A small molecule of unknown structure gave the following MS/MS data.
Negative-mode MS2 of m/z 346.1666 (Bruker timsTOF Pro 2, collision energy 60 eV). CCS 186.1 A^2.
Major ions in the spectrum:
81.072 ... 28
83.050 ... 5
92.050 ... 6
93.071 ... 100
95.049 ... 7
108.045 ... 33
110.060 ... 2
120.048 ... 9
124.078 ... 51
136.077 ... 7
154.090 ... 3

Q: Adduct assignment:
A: [M-H]-
Q: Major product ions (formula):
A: 124.078 C7H10NO-; 120.048 C7H6NO-; 93.071 C7H9-; 83.050 C5H7O-; 81.072 C6H9-
Q: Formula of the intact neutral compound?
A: C19H25NO5
Q: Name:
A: 3-(3-methoxyphenyl)-3-({6-oxaspiro[2.5]octan-1-yl}formamido)butanoic acid
Q: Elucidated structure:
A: COc1cccc(C(C)(CC(=O)O)NC(=O)C2CC23CCOCC3)c1
